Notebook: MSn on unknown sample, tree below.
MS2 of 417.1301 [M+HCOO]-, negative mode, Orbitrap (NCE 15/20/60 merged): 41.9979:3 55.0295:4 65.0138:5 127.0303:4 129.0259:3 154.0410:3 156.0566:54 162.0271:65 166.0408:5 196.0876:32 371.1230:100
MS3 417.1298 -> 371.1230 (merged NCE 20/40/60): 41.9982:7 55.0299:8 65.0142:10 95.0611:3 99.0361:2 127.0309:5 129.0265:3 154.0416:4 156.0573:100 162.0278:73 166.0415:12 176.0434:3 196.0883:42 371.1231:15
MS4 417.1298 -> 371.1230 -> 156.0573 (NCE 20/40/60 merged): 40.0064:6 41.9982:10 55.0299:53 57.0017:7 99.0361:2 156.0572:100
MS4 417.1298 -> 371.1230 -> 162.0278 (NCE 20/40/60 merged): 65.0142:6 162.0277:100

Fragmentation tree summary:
C16H17F4N6O3- -(CH2O2)-> C15H15F4N6O- -(C6H9F4N3O)-> C9H6N3-
C16H17F4N6O3- -(CH2O2)-> C15H15F4N6O- -(C10H12FN3O)-> C5H3F3N3-
1. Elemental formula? C15H16F4N6O
2. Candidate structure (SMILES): Cc1nc(N(C)CC2CN(c3cc(C(F)(F)F)ncn3)C2)[nH]c(=O)c1F
